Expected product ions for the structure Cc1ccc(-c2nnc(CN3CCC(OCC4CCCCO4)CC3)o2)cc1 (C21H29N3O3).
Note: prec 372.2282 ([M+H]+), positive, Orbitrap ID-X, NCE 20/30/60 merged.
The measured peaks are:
372.2278: 13 "C21H30N3O3+"
212.1647: 100 "C12H22NO2+"
169.1224: 10 "C10H17O2+"
99.0804: 12 "C6H11O+"
98.0964: 10 "C6H12N+"
96.0807: 10 "C6H10N+"
81.0698: 21 "C6H9+"
43.0178: 16 "C2H3O+"
